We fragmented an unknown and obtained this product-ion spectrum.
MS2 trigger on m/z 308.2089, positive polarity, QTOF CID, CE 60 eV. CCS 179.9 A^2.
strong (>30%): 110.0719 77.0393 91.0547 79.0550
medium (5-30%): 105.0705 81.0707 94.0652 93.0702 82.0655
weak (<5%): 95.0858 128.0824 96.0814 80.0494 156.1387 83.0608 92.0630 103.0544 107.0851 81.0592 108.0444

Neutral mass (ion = [M+H]+): 308.2089 - 1.0073 = 307.2016 Da.
How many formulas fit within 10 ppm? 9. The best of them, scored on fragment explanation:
C12H26FN5O3 -1.1 ppm, 78%
C15H25N5O2 +2.6 ppm, 100%
C10H23F2N9 -9.2 ppm, 65%
C15H25N5O2 was retained as the molecular formula: +2.6 ppm, RDBE 6, best fragment agreement.
Fragment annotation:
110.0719 C5H8N3+, loss of C10H18N2O2
105.0705 C8H9+, loss of C7H17N5O2
94.0652 C6H8N+, loss of C9H18N4O2
93.0702 C7H9+, loss of C8H17N5O2
91.0547 C7H7+, loss of C8H19N5O2
82.0655 C5H8N+, loss of C10H18N4O2
81.0707 C6H9+, loss of C9H17N5O2
79.0550 C6H7+, loss of C9H19N5O2
77.0393 C6H5+, loss of C9H21N5O2
Pieces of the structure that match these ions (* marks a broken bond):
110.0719 *Cc1n[nH]c(CC)n1
We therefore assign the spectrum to CCc1nc(CNC(=O)N2CC(COC)(C3CCC3)C2)n[nH]1, a compound of formula C15H25N5O2.
